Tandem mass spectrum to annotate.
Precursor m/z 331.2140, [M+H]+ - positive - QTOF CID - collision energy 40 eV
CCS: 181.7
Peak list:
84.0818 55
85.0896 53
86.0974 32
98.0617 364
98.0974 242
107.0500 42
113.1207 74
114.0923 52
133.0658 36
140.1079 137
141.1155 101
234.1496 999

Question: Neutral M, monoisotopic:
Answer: 330.2056
Question: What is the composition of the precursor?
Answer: C18H27N4O2+
Question: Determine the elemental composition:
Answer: C18H26N4O2
Question: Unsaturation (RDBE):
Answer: 8
Question: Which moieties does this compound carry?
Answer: tertiary amine; benzene ring; morpholine
Question: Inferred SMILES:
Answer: Cc1nnc(CN2CC(COc3ccccc3)OC(C)(C)C2)n1C
